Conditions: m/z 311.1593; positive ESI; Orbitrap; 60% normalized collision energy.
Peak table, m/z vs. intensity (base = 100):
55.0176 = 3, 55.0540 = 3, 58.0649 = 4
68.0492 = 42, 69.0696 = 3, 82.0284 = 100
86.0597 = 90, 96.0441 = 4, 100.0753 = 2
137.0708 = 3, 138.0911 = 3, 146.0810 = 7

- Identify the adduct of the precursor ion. [M+H]+
- Empirical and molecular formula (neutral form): C15H22N2O5
- Give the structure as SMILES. COC(=O)C1CC(O)CN1C(=O)C(c1cc(C)no1)C(C)C
